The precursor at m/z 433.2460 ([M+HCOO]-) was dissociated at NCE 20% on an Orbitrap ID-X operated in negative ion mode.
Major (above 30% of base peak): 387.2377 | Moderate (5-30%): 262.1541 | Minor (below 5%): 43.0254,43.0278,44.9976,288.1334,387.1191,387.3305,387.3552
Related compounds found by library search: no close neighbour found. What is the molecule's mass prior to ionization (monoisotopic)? 388.2474. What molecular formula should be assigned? C21H32N4O3. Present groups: amide, urea, benzene ring. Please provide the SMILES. c1(NC(=O)C(C)(C)C)ccc(C(=O)NCCNC(=O)NC2CCCCC2)cc1.
